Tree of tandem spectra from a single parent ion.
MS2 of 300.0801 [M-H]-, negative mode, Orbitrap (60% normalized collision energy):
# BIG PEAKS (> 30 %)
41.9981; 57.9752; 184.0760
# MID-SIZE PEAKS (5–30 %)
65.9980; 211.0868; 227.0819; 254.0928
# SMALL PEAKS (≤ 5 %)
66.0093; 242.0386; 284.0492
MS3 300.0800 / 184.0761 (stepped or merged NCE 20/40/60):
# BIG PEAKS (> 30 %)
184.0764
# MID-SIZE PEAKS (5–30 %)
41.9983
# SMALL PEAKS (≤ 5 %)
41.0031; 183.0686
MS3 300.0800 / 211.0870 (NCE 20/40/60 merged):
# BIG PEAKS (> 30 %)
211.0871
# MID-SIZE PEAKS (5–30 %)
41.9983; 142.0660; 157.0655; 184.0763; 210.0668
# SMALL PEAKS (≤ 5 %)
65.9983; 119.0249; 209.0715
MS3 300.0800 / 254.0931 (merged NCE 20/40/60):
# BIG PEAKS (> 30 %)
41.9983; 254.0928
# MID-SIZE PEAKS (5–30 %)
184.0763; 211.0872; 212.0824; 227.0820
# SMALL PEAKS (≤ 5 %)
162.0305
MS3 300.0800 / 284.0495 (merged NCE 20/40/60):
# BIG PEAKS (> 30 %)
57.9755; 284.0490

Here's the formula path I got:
C15H14N3O2S-, minus C2H3NOS gives C13H11N2O-
C15H14N3O2S-, minus CH2S gives C14H12N3O2-
C15H14N3O2S-, minus CH4 gives C14H10N3O2S-
FORMULA	C15H15N3O2S
SMILES	N1C(=O)CC(c2ccc(C)cc2)c2c1[nH]c(SC)nc2=O
